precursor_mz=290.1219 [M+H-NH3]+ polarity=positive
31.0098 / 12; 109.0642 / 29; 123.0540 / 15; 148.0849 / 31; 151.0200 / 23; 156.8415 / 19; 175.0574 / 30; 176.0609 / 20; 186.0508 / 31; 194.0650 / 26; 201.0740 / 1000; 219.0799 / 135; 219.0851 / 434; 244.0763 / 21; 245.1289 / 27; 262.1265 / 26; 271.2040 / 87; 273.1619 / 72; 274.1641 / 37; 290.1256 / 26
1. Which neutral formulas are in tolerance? C10H21F3N2O5 (+3.0 ppm), C16H22N2O2S (+3.2 ppm), C8H18F4N6O2 (-5.1 ppm); 33 CHNOPSFCl formulas within 10 ppm
2. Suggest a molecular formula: C16H22N2O2S
3. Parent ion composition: C16H20NO2S+
4. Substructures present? amide; thioether; benzene ring
5. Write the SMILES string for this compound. Cc1ccc(SC2CCCC2)c(C(=O)NC(C)C(N)=O)c1
6. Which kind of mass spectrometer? Bruker timsTOF Pro 2
7. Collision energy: 20 eV
